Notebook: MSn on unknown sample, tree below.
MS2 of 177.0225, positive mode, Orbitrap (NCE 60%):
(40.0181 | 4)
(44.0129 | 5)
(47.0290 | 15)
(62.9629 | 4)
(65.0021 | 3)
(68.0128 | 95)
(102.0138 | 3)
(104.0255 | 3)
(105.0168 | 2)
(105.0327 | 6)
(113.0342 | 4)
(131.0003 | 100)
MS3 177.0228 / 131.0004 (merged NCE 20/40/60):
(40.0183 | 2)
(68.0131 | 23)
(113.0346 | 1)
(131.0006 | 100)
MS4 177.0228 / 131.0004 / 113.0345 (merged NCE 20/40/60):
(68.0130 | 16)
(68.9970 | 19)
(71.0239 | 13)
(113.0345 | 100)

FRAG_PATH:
C6H7ClFN2O+, minus C2H3F gives C4H4ClN2O+
Adduct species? [M+H]+
Elemental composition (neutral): C6H6ClFN2O
SMILES: FCCOc1cnnc(Cl)c1
